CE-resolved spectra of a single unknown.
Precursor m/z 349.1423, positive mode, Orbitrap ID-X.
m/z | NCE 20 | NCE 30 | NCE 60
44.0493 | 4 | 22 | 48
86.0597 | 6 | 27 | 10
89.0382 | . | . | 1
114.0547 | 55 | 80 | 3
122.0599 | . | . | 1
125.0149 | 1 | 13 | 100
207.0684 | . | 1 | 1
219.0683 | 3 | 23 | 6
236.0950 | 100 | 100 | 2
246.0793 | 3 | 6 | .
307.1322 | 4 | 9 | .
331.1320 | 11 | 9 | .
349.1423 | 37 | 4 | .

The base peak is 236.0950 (C12H15ClN3+) when the collision energy is low and 125.0149 (C7H6Cl+) when it is high.
Which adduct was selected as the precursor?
[M+H]+
Dominant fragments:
331.1320 C17H20ClN4O+; 236.0950 C12H15ClN3+; 219.0683 C12H12ClN2+; 125.0149 C7H6Cl+; 114.0547 C5H8NO2+; 86.0597 C4H8NO+; 44.0493 C2H6N+
Provide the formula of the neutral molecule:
C17H21ClN4O2
Can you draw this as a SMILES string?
CC(=O)N(C)CC(=O)NCCc1cn(Cc2ccc(Cl)cc2)cn1
